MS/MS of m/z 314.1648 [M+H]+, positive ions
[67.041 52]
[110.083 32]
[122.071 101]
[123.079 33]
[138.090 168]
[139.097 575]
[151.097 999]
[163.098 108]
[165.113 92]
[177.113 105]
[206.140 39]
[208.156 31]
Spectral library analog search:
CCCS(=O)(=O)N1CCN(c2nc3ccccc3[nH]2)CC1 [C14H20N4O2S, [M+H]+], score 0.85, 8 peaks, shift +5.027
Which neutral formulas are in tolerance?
C13H29ClNO3P (+0.5 ppm), C13H23N5O2S (+0.9 ppm), C10H24FN5O3S (-2.8 ppm), C8H24ClN9S (+3.6 ppm), C11H28N3O3PS (-4.4 ppm); 15 CHNOPSFCl formulas within 5 ppm
Candidate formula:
C13H23N5O2S
Major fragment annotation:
177.113 C9H13N4+; 163.098 C8H11N4+; 151.097 C7H11N4+; 139.097 C6H11N4+; 138.090 C6H10N4+
Elucidated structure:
CCCS(=O)(=O)N1CCN(c2cc(N(C)C)cnn2)CC1
Which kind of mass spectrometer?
Orbitrap ID-X
CE:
60% (normalized)
